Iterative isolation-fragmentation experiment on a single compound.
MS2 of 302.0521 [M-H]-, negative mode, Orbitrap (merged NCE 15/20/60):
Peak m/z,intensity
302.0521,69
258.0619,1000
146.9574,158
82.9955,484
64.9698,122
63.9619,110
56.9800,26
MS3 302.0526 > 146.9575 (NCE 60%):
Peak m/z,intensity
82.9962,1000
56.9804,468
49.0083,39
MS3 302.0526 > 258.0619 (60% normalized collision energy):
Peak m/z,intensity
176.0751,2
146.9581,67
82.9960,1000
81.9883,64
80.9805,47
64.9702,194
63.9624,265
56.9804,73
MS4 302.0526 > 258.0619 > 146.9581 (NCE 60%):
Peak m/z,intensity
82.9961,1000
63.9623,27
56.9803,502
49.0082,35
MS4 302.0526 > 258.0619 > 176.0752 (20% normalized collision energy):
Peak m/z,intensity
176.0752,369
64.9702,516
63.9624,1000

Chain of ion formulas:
C12H16NO4S2- -(C8H13NO2)-> C4H3O2S2-
C12H16NO4S2- -(CO2)-> C11H16NO2S2- -(C7H13N)-> C4H3O2S2-
C12H16NO4S2- -(CO2)-> C11H16NO2S2- -(C4H2S)-> C7H14NO2S-
Neutral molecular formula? C12H17NO4S2
Report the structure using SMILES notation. CC1CCCN(S(=O)(=O)c2csc(C(=O)O)c2)CC1
